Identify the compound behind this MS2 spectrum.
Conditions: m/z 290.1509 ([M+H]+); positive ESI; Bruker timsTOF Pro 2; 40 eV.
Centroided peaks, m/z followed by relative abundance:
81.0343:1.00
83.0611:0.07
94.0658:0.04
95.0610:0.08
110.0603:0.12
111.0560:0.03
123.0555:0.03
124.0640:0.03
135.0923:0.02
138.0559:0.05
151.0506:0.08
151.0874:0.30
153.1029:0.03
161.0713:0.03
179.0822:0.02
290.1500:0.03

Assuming [M+H]+, subtracting the adduct gives 290.1509 - 1.0073 = 289.1436 Da for the neutral.
The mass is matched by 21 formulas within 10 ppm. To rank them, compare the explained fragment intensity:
C15H19N3O3 +3.4 ppm, 100%
C8H16FN9O2 +8.7 ppm, 100%
C8H19N9OS +1.0 ppm, 98%
C10H20ClN7O +6.4 ppm, 98%
Tie-break: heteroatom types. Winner C15H19N3O3 (+3.4 ppm, RDBE 8); runner-up C8H16FN9O2 needs more element kinds.
What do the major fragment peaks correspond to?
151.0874 C8H11N2O+, loss of C7H9NO2
151.0506 C7H7N2O2+, loss of C8H13NO
138.0559 C7H8NO2+, loss of C8H12N2O
111.0560 C5H7N2O+, loss of C10H13NO2
110.0603 C6H8NO+, loss of C9H12N2O2
95.0610 C5H7N2+, loss of C10H13NO3
94.0658 C6H8N+, loss of C9H12N2O3
83.0611 C4H7N2+, loss of C11H13NO3
81.0343 C5H5O+, loss of C10H15N3O2
Fragment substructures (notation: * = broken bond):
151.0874 *C1CCOC1c1ccnn1C
138.0559 *C(=O)N(C)Cc1ccco1
111.0560 *OC(*)c1ccnn1C
110.0603 *N(C)Cc1ccco1
Annotation: CN(Cc1ccco1)C(=O)C1CCOC1c1ccnn1C, C15H19N3O3
Any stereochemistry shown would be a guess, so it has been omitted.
